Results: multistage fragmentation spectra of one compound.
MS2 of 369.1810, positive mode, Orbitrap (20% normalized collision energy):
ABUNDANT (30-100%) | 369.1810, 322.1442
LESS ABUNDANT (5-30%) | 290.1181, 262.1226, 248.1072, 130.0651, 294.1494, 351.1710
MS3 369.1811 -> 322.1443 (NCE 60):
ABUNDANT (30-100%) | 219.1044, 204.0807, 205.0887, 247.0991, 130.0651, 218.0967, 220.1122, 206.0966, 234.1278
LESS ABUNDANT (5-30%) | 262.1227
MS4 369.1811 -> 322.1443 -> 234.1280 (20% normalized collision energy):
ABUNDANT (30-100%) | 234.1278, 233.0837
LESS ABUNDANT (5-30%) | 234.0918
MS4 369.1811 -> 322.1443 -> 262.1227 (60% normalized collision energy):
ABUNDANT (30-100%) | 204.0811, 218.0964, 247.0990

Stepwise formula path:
C21H25N2O4+ -(CH5NO)-> C20H20NO3+ -(C3H4O3)-> C17H16N+
C21H25N2O4+ -(CH5NO)-> C20H20NO3+ -(C2H4O2)-> C18H16NO+
adduct: [M+H]+
formula: C21H24N2O4
smiles: CC=C1C[N+](C)([O-])C2Cc3c([nH]c4ccccc34)C(=O)CC1C2C(=O)OC
